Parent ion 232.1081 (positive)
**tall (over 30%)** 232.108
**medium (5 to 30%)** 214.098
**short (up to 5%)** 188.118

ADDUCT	[M+H]+
CANDIDATE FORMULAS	C12H13N3O2 (+0.2 ppm), C9H17ClF3N (+2.9 ppm), C7H16F3N3S (-3.8 ppm), C7H14ClN7 (+3.9 ppm); 5 CHNOPSFCl formulas within 5 ppm
FORMULA	C12H13N3O2
SMILES	CC(C)c1cc(C(=O)O)nn1-c1ccccn1
INSTRUMENT	Orbitrap ID-X
COLLISION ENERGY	NCE 20
